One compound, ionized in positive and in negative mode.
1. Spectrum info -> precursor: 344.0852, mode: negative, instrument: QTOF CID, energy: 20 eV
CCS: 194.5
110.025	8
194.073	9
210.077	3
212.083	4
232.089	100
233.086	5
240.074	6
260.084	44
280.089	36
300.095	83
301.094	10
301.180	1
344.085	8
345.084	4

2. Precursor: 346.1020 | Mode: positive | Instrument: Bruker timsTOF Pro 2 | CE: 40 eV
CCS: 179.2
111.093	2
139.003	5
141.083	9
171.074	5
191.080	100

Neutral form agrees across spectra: 345.0925 from 344.0852 as [M-H]-, 345.0947 from 346.1020 as [M+H]+.
Give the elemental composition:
C14H14F3N3O4
Annotated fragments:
from the [M+H]+ precursor, 191.080 C8H10F3N2+; 139.003 C6H3O4+
Resolved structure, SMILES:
Cc1nn(C)c(C)c1C(NC(=O)c1cc(C(=O)O)co1)C(F)(F)F
Name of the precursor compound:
5-{[2,2,2-trifluoro-1-(1,3,5-trimethyl-1H-pyrazol-4-yl)ethyl]carbamoyl}furan-3-carboxylic acid
